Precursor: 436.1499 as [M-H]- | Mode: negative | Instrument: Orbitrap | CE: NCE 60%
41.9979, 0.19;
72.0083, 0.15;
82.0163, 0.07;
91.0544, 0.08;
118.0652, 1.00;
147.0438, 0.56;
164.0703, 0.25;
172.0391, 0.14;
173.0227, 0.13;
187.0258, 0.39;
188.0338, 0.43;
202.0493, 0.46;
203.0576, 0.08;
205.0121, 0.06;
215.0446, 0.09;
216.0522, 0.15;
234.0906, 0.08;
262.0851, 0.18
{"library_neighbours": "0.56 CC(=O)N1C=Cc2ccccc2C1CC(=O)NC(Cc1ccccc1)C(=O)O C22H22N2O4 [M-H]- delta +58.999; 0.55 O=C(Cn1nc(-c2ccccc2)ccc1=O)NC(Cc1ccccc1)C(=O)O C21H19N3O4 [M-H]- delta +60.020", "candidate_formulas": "C16H26ClF2N7OS (-1.0 ppm), C14H33FN3O5PS2 (-2.6 ppm), C23H23N3O6 (-3.5 ppm), C12H28FN5O9S (-4.6 ppm), C18H29ClFN3O4S (+4.7 ppm); 96 CHNOPSFCl formulas within 5 ppm", "formula": "C23H23N3O6", "fragments": "202.0493 C11H8NO3-; 164.0703 C9H10NO2-; 118.0652 C8H8N-; 72.0083 C2H2NO2-; 41.9979 CNO-", "smiles": "COc1ccc(-c2ccc(=O)n(CC(=O)NC(Cc3ccccc3)C(=O)O)n2)cc1OC"}
